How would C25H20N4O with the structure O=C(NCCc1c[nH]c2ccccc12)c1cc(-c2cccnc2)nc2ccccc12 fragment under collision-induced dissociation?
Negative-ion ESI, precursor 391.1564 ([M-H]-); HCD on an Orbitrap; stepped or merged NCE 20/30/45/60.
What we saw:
LARGE: m/z 41.998, 205.076, 391.156
MEDIUM: m/z 185.071, 204.068, 223.087, 248.082
